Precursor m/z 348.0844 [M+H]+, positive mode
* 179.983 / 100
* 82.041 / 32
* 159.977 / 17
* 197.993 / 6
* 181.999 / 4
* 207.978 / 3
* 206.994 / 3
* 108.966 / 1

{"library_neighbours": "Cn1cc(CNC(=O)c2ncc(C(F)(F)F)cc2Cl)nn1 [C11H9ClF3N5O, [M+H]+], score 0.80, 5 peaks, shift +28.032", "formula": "C13H13ClF3N5O", "fragments": "207.978 C7H2ClF3NO+; 181.999 C6H4ClF3N+; 179.983 C6H2ClF3N+", "smiles": "n1cnn(C(C)C)c1CNC(=O)c1ncc(C(F)(F)F)cc1Cl", "instrument": "Bruker timsTOF Pro 2", "collision_energy": "60 eV"}
